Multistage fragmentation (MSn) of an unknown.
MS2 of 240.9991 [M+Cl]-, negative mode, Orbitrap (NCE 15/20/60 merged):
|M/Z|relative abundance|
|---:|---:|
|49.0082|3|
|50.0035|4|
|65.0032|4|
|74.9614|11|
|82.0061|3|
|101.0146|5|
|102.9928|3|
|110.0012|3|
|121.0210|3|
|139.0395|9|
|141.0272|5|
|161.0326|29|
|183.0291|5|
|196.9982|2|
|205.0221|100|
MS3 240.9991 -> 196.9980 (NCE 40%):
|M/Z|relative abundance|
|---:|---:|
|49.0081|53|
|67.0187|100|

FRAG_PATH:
C7H5ClF3N2O2- -(N2O)-> C7H5ClF3O-
FORMULA: C7H5F3N2O2
SMILES: c1(C(=O)O)nc(C(F)(F)F)ccc1N
